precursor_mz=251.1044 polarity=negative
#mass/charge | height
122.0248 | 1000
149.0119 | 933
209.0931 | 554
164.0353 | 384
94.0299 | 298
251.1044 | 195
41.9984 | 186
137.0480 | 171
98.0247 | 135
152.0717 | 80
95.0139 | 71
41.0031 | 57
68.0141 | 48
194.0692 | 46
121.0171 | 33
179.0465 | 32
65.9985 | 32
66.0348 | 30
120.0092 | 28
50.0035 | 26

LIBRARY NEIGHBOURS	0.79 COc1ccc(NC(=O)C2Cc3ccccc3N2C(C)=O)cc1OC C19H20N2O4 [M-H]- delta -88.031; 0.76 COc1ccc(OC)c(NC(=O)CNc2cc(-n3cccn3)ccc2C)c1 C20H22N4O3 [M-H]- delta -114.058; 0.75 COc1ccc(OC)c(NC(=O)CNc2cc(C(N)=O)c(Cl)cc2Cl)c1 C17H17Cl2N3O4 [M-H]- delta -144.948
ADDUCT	[M-H]-
FORMULA	C12H16N2O4
FRAGMENTS	209.0931 C10H13N2O3-; 164.0353 C8H6NO3-; 137.0480 C7H7NO2-; 98.0247 C4H4NO2-; 41.9984 CNO-
DIAGNOSTIC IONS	41.9984 = cyanate
RDBE	6
SMILES	COc1ccc(OC)c(NC(=O)CNC(C)=O)c1
INSTRUMENT	Orbitrap ID-X, MSn scans merged into one pseudo-MS2
COLLISION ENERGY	NCE 20/30/40/60 merged
